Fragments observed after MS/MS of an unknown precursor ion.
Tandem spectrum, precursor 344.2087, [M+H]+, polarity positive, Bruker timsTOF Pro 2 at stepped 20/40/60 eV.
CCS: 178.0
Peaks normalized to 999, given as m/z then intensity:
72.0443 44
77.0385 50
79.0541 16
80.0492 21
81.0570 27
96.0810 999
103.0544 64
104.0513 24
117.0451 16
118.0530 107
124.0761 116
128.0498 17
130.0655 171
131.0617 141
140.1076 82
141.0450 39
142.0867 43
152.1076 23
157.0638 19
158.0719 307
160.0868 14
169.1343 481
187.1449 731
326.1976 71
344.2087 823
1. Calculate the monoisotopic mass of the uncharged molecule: 343.2008
2. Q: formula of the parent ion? C18H26N5O2+
3. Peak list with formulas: 187.1449 C9H19N2O2+, 169.1343 C9H17N2O+, 158.0719 C9H8N3+, 131.0617 C8H7N2+, 96.0810 C6H10N+
4. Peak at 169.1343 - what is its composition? C9H17N2O+
5. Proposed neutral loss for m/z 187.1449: C9H7N3
6. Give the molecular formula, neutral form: C18H25N5O2
7. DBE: 9
8. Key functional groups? amide; alcohol; tertiary amine; pyridine; piperidine; pyrazole
9. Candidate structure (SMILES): C1CCN(Cc2c[nH]nc2-c2cccnc2)CC1(O)CC(=O)N(C)C
10. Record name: 2-(3-hydroxy-1-{[3-(pyridin-3-yl)-1H-pyrazol-4-yl]methyl}piperidin-3-yl)-N,N-dimethylacetamide
